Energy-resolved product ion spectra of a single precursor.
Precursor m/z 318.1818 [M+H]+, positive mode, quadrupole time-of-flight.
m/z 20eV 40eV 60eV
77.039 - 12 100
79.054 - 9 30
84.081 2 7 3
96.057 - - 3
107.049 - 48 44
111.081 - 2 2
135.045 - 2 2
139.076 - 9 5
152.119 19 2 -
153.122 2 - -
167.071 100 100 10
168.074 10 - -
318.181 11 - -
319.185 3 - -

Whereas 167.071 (C9H11O3+) is the most intense fragment under gentle conditions, 77.039 (C6H5+) prevails under harsh ones.
1. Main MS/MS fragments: 167.071 C9H11O3+; 152.119 C8H14N3+; 107.049 C7H7O+; 79.054 C6H7+; 77.039 C6H5+
2. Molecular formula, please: C17H23N3O3
3. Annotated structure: COC(=O)c1oc(C(C)N2CCC(n3cccn3)CC2)cc1C
